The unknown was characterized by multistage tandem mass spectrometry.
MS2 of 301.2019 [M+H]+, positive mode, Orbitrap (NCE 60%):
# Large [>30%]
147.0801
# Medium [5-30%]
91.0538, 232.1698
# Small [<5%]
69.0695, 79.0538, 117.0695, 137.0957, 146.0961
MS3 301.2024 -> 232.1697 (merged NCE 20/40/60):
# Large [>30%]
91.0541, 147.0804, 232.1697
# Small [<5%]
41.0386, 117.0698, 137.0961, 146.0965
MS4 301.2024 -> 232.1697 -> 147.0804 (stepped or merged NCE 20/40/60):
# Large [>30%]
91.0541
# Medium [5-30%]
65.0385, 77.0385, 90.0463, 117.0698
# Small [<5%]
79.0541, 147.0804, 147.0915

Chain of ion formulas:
C17H25N4O+ -(C2H3N3)-> C15H22NO+ -(C5H11N)-> C10H11O+
Neutral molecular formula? C17H24N4O
Structure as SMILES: CCCc1ccc(C(=O)NC(Cn2ccnn2)C(C)C)cc1
